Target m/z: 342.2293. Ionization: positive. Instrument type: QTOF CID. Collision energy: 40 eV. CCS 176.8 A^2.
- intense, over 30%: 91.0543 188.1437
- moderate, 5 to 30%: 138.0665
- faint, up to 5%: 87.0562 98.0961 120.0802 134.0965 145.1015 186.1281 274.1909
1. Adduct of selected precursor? [M+H]+
2. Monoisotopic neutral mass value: 341.2216
3. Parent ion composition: C19H28N5O+
4. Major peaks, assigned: 188.1437 C13H18N+, 138.0665 C6H8N3O+, 91.0543 C7H7+
5. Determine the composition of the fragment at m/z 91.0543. C7H7+
6. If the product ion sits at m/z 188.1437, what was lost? C6H10N4O
7. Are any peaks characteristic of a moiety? 91.0543 = benzyl/tropylium
8. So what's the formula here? C19H27N5O
9. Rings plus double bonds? 9
10. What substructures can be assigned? tertiary amine; urea; benzene ring; piperidine; imidazole
11. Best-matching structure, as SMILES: CC1CC(NC(=O)NCCn2ccnc2)CCN1Cc1ccccc1
